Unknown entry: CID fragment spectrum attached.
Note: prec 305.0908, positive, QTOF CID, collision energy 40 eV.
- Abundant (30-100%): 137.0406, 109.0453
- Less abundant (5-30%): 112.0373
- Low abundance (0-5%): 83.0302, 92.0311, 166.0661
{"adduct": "[M+H]+", "formula": "C13H12F4N2O2", "smiles": "c1(C)cc(F)cc(C(=O)N2CC(=O)N(CC(F)(F)F)C2)c1"}
